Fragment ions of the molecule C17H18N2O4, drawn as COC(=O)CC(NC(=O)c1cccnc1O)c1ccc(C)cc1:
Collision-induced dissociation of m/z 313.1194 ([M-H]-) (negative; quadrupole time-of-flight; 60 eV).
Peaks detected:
m/e	height
92.014	23
94.030	100
119.025	47
137.036	16
